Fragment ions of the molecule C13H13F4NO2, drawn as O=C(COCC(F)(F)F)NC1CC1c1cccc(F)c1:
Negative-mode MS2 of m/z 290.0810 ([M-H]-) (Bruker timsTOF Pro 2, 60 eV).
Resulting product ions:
68.997 = 100 [CF3-] / 75.024 = 8 [C6H3-] / 79.001 = 95 [C2HF2O-] / 95.030 = 24 [C6H4F-] / 99.007 = 8 [C2H2F3O-] /
101.039 = 20 [C8H5-] / 102.037 = 3 / 109.046 = 6 [C7H6F-] / 113.040 = 10 [C9H5-] / 115.055 = 6 [C9H7-] /
119.030 = 12 [C8H4F-] / 121.044 = 4 / 133.045 = 19 [C9H6F-] / 135.025 = 14 / 137.039 = 12 /
138.035 = 7 [C10H4N-] / 140.050 = 6 [C10H6N-] / 158.041 = 8 [C10H5FN-] / 160.057 = 24 [C10H7FN-] / 188.052 = 6 [C11H7FNO-]
CCS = 164.4
